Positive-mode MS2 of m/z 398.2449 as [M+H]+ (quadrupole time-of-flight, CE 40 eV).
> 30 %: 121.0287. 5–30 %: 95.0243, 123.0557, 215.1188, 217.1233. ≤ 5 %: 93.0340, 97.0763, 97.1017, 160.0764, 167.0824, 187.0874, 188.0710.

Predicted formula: C23H31N3O3. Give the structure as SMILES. CCn1cc(C2CN(C(=O)c3ccc(OCC4CCCCC4)cc3)CCO2)cn1. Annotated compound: 4-[4-(cyclohexylmethoxy)benzoyl]-2-(1-ethyl-1H-pyrazol-4-yl)morpholine.
